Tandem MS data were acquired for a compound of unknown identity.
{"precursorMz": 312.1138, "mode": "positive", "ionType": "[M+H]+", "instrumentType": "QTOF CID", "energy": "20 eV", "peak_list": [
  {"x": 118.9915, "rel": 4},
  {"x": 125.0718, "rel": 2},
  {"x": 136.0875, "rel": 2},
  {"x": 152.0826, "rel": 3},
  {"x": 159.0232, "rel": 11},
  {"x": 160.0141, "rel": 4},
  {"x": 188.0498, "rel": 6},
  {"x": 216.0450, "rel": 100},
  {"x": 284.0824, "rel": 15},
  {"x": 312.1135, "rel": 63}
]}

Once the [M+H]+ adduct is accounted for, M = 312.1138 - 1.0073 = 311.1065 Da.
formula_candidates=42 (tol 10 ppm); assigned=C12H17N5O3S; error=+4.2 ppm; rdbe=7
Here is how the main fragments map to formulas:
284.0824 C10H14N5O3S+, loss of ethylene (C2H4)
216.0450 C7H10N3O3S+, loss of C5H8N2
188.0498 C6H10N3O2S+, loss of C6H8N2O
159.0232 C5H7N2O2S+, loss of C7H11N3O
Interpreted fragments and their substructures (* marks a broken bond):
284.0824 *n1nccc1S(=O)(=O)N1CCC(c2nc(C)no2)C1
216.0450 *S(=O)(=O)N1CCC(c2nc(C)no2)C1
159.0232 *S(=O)(=O)c1ccnn1CC
With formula C12H17N5O3S, the structure that explains the spectrum is C1C(c2nc(C)no2)CCN1S(=O)(=O)c1ccnn1CC.
